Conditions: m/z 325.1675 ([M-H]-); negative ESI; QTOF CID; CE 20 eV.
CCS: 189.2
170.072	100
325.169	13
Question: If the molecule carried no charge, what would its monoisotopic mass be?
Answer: 326.1743
Question: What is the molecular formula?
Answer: C18H22N4O2
Question: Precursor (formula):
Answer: C18H21N4O2-
Question: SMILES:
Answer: CC(NC(=O)Nc1cnc(-c2ccccc2)nc1)C1CCOCC1
